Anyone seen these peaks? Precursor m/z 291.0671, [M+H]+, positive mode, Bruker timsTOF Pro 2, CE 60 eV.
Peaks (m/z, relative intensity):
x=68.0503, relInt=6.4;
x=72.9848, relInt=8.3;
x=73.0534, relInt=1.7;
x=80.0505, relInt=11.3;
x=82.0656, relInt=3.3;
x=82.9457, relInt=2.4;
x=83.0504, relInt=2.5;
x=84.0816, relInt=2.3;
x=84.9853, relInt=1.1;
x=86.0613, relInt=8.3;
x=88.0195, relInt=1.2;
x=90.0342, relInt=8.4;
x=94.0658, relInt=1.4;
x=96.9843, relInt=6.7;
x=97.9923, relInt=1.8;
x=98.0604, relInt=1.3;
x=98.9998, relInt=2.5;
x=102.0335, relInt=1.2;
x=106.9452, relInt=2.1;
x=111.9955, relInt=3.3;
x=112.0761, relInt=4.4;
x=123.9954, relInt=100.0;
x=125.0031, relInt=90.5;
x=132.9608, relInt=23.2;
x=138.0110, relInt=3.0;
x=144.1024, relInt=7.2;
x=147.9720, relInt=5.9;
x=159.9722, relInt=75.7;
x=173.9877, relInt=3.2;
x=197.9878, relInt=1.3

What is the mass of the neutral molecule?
290.0589
Q: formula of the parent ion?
C12H17Cl2N2O2+
Give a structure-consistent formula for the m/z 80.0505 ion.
C5H6N+
Q: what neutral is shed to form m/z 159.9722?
C6H13NO2
Based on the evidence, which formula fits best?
C12H16Cl2N2O2
Elucidated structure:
COC1CC(CO)N(Cc2ncc(Cl)cc2Cl)C1
Name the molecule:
[(2S,4R)-1-[(3,5-dichloropyridin-2-yl)methyl]-4-methoxypyrrolidin-2-yl]methanol
